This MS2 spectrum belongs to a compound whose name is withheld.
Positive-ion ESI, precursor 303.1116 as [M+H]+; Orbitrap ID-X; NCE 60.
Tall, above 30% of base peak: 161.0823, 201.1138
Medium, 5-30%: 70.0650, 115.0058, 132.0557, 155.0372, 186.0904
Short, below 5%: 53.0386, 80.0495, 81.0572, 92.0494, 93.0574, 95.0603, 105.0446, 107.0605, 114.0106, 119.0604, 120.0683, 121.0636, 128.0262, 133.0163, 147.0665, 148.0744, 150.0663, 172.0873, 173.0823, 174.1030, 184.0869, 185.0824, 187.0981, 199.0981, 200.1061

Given [M+H]+, one obtains M = 303.1116 - 1.0073 = 302.1043 Da.
The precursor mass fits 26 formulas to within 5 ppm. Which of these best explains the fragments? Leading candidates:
C12H11FN8O +1.1 ppm, 95%
C14H15ClN6 -1.2 ppm, 99%
C9H12F2N8O2 -2.7 ppm, 96%
C10H16FN6O2P -4.4 ppm, 99%
C11H16ClFN6O -4.9 ppm, 66%
Candidate C14H15ClN6 preferred (-1.2 ppm, RDBE 10); candidates such as C10H16FN6O2P achieve the same coverage only with more heteroatom kinds.
Observed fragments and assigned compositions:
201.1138 C11H13N4+, loss of C3H3ClN2
186.0904 C10H10N4+, loss of C4H6ClN2
161.0823 C8H9N4+, loss of C6H7ClN2
155.0372 C7H8ClN2+, loss of C7H8N4
132.0557 C7H6N3+, loss of C7H10ClN3
115.0058 C4H4ClN2+, loss of C10H12N4
70.0650 C4H8N+, loss of C10H8ClN5
Output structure c12ncnc(N3CC(Cn4cc(Cl)cn4)C3)c1ccn2C, formula C14H15ClN6.
